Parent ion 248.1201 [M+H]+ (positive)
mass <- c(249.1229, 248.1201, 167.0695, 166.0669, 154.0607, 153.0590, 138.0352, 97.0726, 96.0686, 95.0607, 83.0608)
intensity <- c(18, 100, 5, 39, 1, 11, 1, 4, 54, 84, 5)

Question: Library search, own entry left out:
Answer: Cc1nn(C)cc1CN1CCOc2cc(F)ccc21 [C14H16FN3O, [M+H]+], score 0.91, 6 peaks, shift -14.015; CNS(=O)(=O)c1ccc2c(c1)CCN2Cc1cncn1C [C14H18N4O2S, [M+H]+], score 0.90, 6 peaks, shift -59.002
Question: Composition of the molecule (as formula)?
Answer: C13H14FN3O
Question: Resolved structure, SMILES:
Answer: Cn1nccc1CN1CCOc2ccc(F)cc21
Question: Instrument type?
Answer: Bruker timsTOF Pro 2
Question: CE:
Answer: 20 eV
Question: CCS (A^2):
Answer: 156.3
